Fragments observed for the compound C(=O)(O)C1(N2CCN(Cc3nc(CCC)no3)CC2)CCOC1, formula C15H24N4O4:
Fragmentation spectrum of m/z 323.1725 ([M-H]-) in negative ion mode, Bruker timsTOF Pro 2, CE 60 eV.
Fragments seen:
67.030 14 C3H3N2-
69.046 24 C3H5N2-
82.066 8 C5H8N-
95.026 100 C4H3N2O-
109.077 7 C6H9N2-
110.036 4 C4H4N3O-
124.065 5 C6H8N2O-
205.110 7 C10H13N4O-
CCS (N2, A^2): 187.4
